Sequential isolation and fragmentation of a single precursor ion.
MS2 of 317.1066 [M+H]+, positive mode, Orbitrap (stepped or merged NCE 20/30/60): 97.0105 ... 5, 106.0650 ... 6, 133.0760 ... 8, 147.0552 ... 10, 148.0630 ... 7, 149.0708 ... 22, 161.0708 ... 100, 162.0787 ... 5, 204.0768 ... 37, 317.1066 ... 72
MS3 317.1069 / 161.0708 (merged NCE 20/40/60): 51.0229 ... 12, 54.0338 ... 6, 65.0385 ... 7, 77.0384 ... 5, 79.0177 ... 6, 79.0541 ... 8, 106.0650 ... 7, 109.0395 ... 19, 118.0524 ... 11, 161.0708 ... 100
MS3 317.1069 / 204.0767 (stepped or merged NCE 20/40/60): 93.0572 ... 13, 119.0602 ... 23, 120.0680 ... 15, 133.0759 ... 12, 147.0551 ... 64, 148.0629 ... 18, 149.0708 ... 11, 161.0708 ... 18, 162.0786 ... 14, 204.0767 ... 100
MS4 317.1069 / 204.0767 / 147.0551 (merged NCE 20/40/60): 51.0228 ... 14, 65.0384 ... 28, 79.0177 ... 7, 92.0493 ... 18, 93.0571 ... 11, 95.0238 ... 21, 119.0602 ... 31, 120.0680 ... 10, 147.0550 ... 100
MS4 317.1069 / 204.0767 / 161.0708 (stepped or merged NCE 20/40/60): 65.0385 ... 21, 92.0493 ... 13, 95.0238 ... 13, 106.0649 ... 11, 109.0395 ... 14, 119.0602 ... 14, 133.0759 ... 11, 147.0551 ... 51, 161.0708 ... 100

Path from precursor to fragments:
C15H17N4O2S+, minus C6H8N2OS gives C9H9N2O+
C15H17N4O2S+, minus C5H7NS gives C10H10N3O2+, minus C2H3NO gives C8H7N2O+
C15H17N4O2S+, minus C5H7NS gives C10H10N3O2+, minus CHNO gives C9H9N2O+
Molecular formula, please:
C15H16N4O2S
SMILES:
c1csc(CNC(=O)NCc2ccc(-c3ccnn3C)o2)c1
